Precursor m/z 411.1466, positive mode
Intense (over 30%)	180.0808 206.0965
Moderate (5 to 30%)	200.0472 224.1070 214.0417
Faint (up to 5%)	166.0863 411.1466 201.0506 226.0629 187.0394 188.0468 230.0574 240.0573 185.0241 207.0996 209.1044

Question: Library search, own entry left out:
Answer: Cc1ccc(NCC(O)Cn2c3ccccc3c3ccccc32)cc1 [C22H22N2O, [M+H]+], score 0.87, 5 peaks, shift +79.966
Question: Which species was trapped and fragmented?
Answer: [M+H]+
Question: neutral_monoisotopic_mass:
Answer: 410.1397
Question: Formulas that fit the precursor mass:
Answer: C23H23ClN2O3 (-1.0 ppm), C16H20ClFN8O2 (+2.8 ppm), C15H28FN4O2PS2 (+4.4 ppm), C10H21F3N6O8 (+4.9 ppm); 94 CHNOPSFCl formulas within 5 ppm
Question: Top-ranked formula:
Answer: C23H23ClN2O3
Question: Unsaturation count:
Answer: 13
Question: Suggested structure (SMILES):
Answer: COc1cc(NCC(O)Cn2c3ccccc3c3ccccc32)c(OC)cc1Cl
Question: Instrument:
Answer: Orbitrap ID-X
Question: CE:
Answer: NCE 30
